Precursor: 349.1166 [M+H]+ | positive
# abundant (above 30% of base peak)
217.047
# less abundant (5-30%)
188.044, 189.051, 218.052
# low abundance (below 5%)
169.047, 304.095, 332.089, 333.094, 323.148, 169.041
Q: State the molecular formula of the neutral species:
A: C18H15F3N2O2
Q: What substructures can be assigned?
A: amide; benzene ring; pyrrolidine; aryl fluoride
Q: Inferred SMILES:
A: NC(=O)C1CC(F)CN1C(=O)c1ccc(-c2ccc(F)cc2)cc1F
Q: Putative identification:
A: (2S,4R)-1-{3,4'-difluoro-[1,1'-biphenyl]-4-carbonyl}-4-fluoropyrrolidine-2-carboxamide
Q: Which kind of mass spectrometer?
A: Bruker timsTOF Pro 2
Q: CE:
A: 20/40/60 eV combined
Q: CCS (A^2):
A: 257.3
